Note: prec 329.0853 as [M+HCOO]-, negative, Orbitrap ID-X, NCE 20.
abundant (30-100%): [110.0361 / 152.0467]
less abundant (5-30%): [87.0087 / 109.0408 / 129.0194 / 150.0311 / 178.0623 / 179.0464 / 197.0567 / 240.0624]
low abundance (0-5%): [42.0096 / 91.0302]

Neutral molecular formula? C9H12N6O5. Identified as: 4'-Azidocytidine. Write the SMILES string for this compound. OCC1(N=[N+]=[N-])OC(n2ccc(N)nc2=O)C(O)C1O.
